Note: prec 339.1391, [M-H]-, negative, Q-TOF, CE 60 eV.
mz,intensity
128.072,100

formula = C16H24N2O4S
fragments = 128.072 C6H10NO2-
smiles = Cc1cccc(C(C)(C)NS(=O)(=O)N2CCC(C(=O)O)CC2)c1
